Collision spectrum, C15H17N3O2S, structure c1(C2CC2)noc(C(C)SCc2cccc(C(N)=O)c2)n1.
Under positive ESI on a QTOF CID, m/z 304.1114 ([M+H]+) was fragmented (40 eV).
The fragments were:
90.0470 = 0.18 C7H6+
91.0544 = 0.10 C7H7+
106.0659 = 0.16 C7H8N+
116.0524 = 0.11
118.0417 = 0.56
121.0109 = 0.42 C7H5S+
122.0188 = 0.26 C7H6S+
128.0624 = 0.08
129.0701 = 0.18
134.0604 = 0.71 C8H8NO+
149.0060 = 1.00 C8H5OS+
154.0654 = 0.06
157.0658 = 0.26
171.0927 = 0.09
177.0375 = 0.19 C10H9OS+
199.0874 = 0.07
